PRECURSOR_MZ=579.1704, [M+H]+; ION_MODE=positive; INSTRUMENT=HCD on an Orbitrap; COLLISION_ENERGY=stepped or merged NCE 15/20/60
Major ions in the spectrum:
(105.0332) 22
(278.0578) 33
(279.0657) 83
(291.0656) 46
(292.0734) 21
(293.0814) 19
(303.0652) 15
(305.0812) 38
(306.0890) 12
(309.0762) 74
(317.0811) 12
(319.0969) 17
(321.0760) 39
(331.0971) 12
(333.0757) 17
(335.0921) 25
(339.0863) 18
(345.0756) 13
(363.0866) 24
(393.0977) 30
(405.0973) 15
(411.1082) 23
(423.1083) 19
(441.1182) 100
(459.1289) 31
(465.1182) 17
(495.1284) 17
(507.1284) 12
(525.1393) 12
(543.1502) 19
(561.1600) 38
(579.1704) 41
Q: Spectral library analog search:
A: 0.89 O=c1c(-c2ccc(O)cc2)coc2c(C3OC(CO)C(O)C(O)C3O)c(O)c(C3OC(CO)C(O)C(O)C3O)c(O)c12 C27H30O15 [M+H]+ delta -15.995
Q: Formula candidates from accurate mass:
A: C27H30O14 (-0.7 ppm), C21H35Cl2F3N6OS2 (-2.0 ppm), C20H26F4N10O2S2 (+2.3 ppm), C17H31Cl2F2N10O4P (+3.2 ppm), C22H40Cl2N2O7S2 (-3.9 ppm); 403 CHNOPSFCl formulas within 5 ppm
Q: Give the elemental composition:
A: C27H30O14
Q: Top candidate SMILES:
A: O=c1cc(-c2ccccc2)oc2c(C3OC(CO)C(O)C(O)C3O)c(O)c(C3OC(CO)C(O)C(O)C3O)c(O)c12
Q: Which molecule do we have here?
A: chrisin-6,8-C-glycoside
Q: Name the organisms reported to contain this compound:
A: Passiflora quadrangularis, Lychnophora ericoides
